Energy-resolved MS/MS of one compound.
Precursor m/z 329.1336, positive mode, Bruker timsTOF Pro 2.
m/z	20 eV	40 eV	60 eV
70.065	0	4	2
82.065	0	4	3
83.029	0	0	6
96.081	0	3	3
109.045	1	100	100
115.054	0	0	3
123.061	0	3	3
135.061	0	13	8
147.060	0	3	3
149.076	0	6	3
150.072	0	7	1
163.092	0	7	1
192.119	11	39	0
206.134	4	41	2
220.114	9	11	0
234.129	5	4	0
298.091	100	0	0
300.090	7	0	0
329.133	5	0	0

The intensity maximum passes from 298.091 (C14H17FNO3S+) at low energy to 109.045 (C7H6F+) at high energy.
ADDUCT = [M+H]+
FRAGMENTS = 298.091 C14H17FNO3S+, 220.114 C13H15FNO+, 206.134 C13H17FN+, 192.119 C12H15FN+, 135.061 C9H8F+, 109.045 C7H6F+
FORMULA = C15H21FN2O3S
SMILES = CNS(=O)(=O)CC(=O)N1CCC(Cc2ccc(F)cc2)CC1
